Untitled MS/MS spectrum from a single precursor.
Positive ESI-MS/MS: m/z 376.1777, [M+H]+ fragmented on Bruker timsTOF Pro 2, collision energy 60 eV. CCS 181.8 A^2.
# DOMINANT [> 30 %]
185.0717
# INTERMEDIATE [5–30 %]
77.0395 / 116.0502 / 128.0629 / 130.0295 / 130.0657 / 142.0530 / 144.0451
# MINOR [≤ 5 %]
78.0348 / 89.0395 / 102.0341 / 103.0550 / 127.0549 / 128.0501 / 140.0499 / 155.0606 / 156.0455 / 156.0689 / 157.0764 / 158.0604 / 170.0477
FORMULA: C21H21N5O2
SMILES: Cn1cc(C(=O)N2CCN(C(=O)c3ccccn3)CC2)c(-c2ccccc2)n1
